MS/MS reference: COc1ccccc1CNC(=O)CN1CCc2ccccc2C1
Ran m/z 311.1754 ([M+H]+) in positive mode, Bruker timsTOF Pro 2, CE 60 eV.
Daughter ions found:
above 30% of base peak: 91.054 [C7H7+], 105.070 [C8H9+], 117.070 [C9H9+], 131.073 [C9H9N+], 146.097 [C10H12N+]. 5-30%: 65.039 [C5H5+], 77.039 [C6H5+], 103.054 [C8H7+], 115.054 [C9H7+], 119.086 [C9H11+], 129.070 [C10H9+], 130.065 [C9H8N+], 144.081 [C10H10N+]. below 5%: 79.054 [C6H7+], 93.070 [C7H9+], 121.065 [C8H9O+], 128.062 [C10H8+].
Collision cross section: 181.2
